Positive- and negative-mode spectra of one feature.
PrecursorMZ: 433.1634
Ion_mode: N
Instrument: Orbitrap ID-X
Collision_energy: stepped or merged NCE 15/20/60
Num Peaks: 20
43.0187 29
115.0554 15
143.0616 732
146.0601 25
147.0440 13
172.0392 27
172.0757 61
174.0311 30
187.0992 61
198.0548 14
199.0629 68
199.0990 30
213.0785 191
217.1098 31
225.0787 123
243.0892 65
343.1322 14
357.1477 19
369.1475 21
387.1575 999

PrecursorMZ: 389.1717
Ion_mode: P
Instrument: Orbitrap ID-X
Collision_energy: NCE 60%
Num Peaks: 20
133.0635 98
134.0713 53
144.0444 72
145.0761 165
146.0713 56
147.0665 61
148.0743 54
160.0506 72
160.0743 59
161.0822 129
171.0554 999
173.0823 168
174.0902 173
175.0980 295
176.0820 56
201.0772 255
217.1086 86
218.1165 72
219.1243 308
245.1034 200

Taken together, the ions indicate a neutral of 388.1652 from 433.1634 as [M+HCOO]-, 388.1644 from 389.1717 as [M+H]+.
Formula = C21H20N6O2
Fragments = from the [M+H]+ precursor, 245.1034 C12H13N4O2+; 219.1243 C11H15N4O+; 201.0772 C10H9N4O+; 175.0980 C9H11N4+; 171.0554 C10H7N2O+
Smiles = O=C(Nc1ccc2nc(N3CCOCC3)[nH]c2c1)c1cn[nH]c1-c1ccccc1
